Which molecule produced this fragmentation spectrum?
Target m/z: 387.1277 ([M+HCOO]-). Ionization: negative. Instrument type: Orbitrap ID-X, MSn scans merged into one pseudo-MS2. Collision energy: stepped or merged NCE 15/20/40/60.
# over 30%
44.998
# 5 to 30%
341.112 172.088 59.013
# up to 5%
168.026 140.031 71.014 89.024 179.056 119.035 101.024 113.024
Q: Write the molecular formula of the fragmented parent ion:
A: C19H17F2N4O3-
Q: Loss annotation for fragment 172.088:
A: C9H7F2NO3
Q: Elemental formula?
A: C18H16F2N4O
Q: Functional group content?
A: urea; benzene ring; pyrazole; aryl fluoride
Q: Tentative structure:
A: Cc1cc(NC(=O)NCc2ccc(F)c(F)c2)nn1-c1ccccc1
